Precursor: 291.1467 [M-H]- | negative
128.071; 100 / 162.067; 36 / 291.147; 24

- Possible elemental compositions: C14H20N4O3 (+1.5 ppm), C12H22F2N4S (+2.2 ppm), C14H28O2S2 (+3.1 ppm); 14 CHNOPSFCl formulas within 10 ppm
- Molecular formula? C14H20N4O3
- Assign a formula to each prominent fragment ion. 162.067 C8H8N3O-, 128.071 C6H10NO2-
- Assigned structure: CC1CCC(C(=O)O)N1C(=O)Cc1nc(C2CC2)nn1C
- Which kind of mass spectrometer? Bruker timsTOF Pro 2
- CE: 20 eV
- Collision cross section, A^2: 173.8
